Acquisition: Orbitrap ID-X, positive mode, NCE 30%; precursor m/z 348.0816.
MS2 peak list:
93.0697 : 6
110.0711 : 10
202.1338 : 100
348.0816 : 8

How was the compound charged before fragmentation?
[M+H]+
Enter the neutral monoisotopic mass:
347.0746
Predicted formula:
C15H18BrN5
Top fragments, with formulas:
202.1338 C12H16N3+, 110.0711 C5H8N3+, 93.0697 C7H9+
Q: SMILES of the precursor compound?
N1(c2cncc(C)n2)C2CCC1CC(n1cc(Br)cn1)C2
